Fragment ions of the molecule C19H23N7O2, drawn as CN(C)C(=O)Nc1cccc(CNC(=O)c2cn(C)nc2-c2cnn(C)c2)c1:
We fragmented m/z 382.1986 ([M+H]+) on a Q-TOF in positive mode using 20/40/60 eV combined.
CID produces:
s > 30 %: m/z 189.078 [C9H9N4O+] 337.141 [C17H17N6O2+]
m 5–30 %: m/z 72.044 [C3H6NO+] 106.065 [C7H8N+] 132.045 [C8H6NO+] 148.051 382.199 [C19H24N7O2+]
w ≤ 5 %: m/z 163.098 [C8H11N4+]
Collision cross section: 188.2
